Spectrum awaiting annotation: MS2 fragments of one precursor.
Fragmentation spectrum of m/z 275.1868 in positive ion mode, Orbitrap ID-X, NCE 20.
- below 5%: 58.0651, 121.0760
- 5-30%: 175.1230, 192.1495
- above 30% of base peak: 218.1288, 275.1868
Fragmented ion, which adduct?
[M+H]+
Which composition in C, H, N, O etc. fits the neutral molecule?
C15H22N4O
Annotated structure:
Cc1cccc(N2CCC(NC(=O)NC3CC3)CC2)n1
